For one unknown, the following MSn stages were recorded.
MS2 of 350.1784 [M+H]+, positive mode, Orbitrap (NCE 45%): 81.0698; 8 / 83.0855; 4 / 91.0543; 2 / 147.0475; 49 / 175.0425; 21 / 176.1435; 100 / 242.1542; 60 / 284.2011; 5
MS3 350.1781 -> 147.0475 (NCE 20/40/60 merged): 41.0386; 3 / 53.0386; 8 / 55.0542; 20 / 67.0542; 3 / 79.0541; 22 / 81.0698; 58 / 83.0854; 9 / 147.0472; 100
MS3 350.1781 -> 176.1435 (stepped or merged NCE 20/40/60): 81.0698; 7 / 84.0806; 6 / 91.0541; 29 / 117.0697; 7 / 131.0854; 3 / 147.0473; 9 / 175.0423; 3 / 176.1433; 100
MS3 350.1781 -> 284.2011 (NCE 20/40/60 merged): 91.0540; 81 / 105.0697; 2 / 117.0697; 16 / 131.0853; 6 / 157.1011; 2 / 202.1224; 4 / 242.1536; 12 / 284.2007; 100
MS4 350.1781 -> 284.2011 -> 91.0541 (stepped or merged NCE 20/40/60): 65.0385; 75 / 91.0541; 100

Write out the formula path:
C19H28NO3S+ -(C13H17NO)-> C6H11O2S+
C19H28NO3S+ -(C7H10O3S)-> C12H18N+
C19H28NO3S+ -(H2O2S)-> C19H26NO+ -(C12H19NO)-> C7H7+
Formula	C19H27NO3S
Smiles	O=C(CC1CCCS(=O)(=O)C1)N1CCC(Cc2ccccc2)CC1
